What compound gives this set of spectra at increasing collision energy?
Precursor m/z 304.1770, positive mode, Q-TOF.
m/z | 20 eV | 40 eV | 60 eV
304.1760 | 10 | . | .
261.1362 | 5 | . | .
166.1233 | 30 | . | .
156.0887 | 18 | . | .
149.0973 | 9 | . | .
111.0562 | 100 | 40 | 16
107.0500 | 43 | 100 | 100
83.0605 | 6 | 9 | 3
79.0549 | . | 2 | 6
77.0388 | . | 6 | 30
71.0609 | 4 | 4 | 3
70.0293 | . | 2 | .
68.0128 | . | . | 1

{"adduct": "[M+H]+", "fragments": "166.1233 C10H16NO+; 156.0887 C5H10N5O+; 107.0500 C7H7O+; 77.0388 C6H5+", "formula": "C15H21N5O2", "smiles": "CC(CCc1ccc(O)cc1)NC(=O)c1cn(CCN)nn1"}
